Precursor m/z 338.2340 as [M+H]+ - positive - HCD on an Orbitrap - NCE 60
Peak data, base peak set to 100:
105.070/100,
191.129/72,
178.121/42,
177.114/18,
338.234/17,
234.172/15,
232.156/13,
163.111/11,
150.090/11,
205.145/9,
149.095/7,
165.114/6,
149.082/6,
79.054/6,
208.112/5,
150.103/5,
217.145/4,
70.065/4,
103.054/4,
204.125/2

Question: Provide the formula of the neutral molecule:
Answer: C20H27N5
Question: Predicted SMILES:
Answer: CC(c1ccccc1)N1CCN(c2cc(N3CCCC3)ncn2)CC1
